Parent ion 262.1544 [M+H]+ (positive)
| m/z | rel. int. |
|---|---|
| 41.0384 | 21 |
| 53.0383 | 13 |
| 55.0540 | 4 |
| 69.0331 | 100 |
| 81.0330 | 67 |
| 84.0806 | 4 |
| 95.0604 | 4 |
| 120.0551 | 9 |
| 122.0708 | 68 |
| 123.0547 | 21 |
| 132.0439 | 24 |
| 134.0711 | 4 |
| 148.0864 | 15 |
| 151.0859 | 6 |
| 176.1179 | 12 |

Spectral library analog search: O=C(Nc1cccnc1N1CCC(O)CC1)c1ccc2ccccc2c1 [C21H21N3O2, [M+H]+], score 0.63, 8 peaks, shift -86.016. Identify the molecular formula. C14H19N3O2. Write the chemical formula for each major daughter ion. 122.0708 C6H8N3+; 81.0330 C5H5O+; 69.0331 C4H5O+. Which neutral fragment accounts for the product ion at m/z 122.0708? C8H12O2. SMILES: C(=O)(Nc1cccnc1N1CCC(O)CC1)C1CC1. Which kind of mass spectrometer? Orbitrap ID-X. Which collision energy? NCE 60.
